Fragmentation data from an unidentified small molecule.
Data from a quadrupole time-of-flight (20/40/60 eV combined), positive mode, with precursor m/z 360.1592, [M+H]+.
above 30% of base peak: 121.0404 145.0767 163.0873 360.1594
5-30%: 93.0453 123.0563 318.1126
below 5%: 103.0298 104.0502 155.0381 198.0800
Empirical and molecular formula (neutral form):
C18H22ClN5O
Candidate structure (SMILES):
CC(C)Nc1ncccc1C(=O)N1CCN(c2ccc(Cl)cn2)CC1
